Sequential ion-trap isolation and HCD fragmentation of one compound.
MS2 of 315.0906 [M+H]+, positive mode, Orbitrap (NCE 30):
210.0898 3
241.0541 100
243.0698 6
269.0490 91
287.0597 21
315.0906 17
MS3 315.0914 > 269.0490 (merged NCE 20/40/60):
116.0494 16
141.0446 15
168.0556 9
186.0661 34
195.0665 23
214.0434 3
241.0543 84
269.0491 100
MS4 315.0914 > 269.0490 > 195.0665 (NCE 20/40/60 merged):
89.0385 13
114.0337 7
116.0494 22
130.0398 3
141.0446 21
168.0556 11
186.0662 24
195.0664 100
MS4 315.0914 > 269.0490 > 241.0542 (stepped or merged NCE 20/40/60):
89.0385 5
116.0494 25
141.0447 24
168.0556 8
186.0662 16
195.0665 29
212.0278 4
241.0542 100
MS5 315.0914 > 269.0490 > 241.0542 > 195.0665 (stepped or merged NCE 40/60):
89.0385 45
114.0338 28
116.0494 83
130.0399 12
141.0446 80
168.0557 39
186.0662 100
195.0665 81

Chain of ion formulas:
C15H15N4O2S+ -(C2H6O)-> C13H9N4OS+ -(C2H2OS)-> C11H7N4+
C15H15N4O2S+ -(C2H6O)-> C13H9N4OS+ -(CO)-> C12H9N4S+ -(CH2S)-> C11H7N4+
Which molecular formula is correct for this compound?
C15H14N4O2S
Elucidated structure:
CCOC(=O)CSc1ncnc2c1cnn2-c1ccccc1
